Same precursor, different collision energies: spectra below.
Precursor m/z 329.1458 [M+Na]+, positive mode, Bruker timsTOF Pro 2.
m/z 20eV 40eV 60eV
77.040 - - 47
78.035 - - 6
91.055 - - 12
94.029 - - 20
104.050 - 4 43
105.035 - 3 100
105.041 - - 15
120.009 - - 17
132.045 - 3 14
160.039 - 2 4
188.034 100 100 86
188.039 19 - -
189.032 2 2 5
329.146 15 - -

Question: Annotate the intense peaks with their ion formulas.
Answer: 132.045 C8H6NO+; 105.035 C7H5O+; 104.050 C7H6N+; 94.029 C5H4NO+; 91.055 C7H7+; 77.040 C6H5+
Question: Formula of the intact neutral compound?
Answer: C16H22N2O4
Question: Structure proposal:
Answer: COc1cccc(COC(C)C(=O)N2CCNC(=O)CC2)c1
